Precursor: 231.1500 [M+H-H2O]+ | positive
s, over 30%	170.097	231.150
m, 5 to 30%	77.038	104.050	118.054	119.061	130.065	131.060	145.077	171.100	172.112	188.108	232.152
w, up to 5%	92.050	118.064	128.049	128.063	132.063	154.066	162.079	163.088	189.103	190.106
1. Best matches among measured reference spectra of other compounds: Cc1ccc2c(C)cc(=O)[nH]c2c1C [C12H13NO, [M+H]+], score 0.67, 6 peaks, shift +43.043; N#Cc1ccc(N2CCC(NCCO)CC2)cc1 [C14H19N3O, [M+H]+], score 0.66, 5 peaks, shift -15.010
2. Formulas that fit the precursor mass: C7H20N8S (+0.5 ppm), C11H21FN2O3 (-1.3 ppm), C14H20N2O2 (+3.3 ppm), C13H25ClO2 (-4.1 ppm), C7H17FN8O (+9.5 ppm); 7 CHNOPSFCl formulas within 10 ppm
3. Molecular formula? C14H20N2O2
4. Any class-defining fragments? 77.038 = phenyl
5. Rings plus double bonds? 6
6. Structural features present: amide; alcohol; aniline nitrogen; benzene ring
7. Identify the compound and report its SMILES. C=CCCCNc1ccccc1C(=O)NCCO
8. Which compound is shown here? N-(2-hydroxyethyl)-2-[(pent-4-en-1-yl)amino]benzamide
9. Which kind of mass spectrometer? Bruker timsTOF Pro 2
10. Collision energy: stepped 20/40/60 eV
11. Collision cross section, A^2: 151.0
